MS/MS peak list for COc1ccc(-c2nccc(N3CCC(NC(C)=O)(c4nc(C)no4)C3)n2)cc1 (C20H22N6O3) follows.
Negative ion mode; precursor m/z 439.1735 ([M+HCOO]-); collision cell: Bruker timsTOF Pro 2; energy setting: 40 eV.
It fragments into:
dominant, above 30% of base peak: [267.1252 [C15H15N4O-] 309.1362 [C17H17N4O2-]]
intermediate, 5-30%: [240.1145 [C14H14N3O-] 291.1265 [C17H15N4O-]]
minor, below 5%: [185.0573 200.0860 214.0994 [C12H12N3O-] 268.1221 282.1256 [C16H16N3O2-]]
CCS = 290.0
